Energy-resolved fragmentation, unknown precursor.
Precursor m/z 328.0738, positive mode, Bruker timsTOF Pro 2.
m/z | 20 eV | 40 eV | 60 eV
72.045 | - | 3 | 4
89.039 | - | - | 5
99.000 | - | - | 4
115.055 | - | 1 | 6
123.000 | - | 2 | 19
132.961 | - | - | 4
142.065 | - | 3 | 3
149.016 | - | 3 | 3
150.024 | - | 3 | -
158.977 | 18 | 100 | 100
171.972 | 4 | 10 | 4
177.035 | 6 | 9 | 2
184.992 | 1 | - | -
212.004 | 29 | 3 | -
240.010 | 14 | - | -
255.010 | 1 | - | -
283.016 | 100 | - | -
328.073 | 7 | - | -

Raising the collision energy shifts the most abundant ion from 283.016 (C11H9Cl2N4O+) to 158.977 (C7H5Cl2+).
Ionization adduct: [M+H]+
Which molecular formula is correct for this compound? C13H15Cl2N5O
Structure, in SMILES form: CN(C)C(=O)NCc1cn(Cc2c(Cl)cccc2Cl)nn1
